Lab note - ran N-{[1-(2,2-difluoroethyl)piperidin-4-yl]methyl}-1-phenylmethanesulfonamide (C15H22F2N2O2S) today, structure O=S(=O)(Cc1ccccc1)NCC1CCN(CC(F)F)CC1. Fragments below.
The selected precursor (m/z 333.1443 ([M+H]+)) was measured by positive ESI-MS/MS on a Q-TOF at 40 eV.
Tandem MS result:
strong (>30%): 91.0546
medium (5-30%): 162.1093
weak (<5%): 160.0933
